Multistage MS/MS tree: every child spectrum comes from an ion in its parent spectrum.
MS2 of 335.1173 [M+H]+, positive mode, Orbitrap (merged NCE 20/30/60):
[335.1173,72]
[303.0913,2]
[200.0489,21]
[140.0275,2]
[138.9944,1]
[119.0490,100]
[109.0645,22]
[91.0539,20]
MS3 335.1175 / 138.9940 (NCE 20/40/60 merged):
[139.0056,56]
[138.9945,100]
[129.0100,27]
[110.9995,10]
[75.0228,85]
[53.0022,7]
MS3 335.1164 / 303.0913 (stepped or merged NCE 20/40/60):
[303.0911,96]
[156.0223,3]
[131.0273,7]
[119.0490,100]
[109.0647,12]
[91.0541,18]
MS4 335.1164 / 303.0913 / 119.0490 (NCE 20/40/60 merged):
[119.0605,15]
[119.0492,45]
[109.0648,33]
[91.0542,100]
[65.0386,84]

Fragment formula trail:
C15H19N4O3S+, minus CH4O gives C14H15N4O2S+, minus C6H8N4OS gives C8H7O+
Formula: C15H18N4O3S
Smiles: COC(=O)CSc1nnc(CNC(=O)c2cccc(C)c2)n1C
